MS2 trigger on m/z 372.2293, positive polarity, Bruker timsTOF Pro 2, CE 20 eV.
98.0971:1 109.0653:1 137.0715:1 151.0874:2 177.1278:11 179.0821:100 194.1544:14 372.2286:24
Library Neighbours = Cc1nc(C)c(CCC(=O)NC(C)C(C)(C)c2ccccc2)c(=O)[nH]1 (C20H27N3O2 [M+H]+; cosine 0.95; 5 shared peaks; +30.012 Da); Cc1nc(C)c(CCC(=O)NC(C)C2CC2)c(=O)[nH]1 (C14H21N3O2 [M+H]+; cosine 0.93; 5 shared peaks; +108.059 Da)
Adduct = [M+H]+
Neutral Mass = 371.2209
Candidate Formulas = C16H32F3N3OS (+0.6 ppm), C14H35ClN5O2P (+0.9 ppm), C21H29N3O3 (+3.0 ppm), C14H26FN9O2 (+7.2 ppm), C18H31ClFN5 (-8.6 ppm); 42 CHNOPSFCl formulas within 10 ppm
Formula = C21H29N3O3
Fragments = 194.1544 C12H20NO+, 179.0821 C9H11N2O2+, 177.1278 C12H17O+
Rdbe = 9
Smiles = O=c1[nH]c(C)nc(C)c1CCC(=O)N1CCCCCC1c1ccc(CC)o1
